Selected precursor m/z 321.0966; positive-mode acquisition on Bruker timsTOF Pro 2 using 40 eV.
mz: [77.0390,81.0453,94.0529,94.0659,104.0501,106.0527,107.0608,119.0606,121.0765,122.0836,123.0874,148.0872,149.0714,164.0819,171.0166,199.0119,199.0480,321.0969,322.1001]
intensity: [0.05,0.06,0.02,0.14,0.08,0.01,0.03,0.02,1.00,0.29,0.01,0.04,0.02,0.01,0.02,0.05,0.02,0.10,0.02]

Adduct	[M+H]+
Formula	C15H11F3N4O
Groups	benzene ring, imidazole, aryl fluoride
Name	5-{5H,6H,7H,8H-imidazo[1,5-a]pyridin-7-yl}-3-(3,4,5-trifluorophenyl)-1,2,4-oxadiazole
Smiles	Fc1cc(-c2noc(C3CCn4cncc4C3)n2)cc(F)c1F
